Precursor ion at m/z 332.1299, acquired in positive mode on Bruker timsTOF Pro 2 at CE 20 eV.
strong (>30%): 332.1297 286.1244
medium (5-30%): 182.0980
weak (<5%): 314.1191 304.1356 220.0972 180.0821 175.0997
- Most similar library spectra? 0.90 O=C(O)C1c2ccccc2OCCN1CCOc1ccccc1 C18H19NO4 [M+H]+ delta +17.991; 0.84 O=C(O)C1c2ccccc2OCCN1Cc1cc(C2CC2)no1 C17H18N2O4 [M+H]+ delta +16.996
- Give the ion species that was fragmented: [M+H]+
- Possible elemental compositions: C18H18FNO4 (+1.9 ppm), C15H23Cl2N3O (+2.4 ppm), C13H28Cl2NO2P (-2.6 ppm); 58 CHNOPSFCl formulas within 10 ppm
- What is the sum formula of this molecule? C18H18FNO4
- Proposed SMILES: O=C(O)C1c2ccccc2OCCN1CCOc1ccccc1F
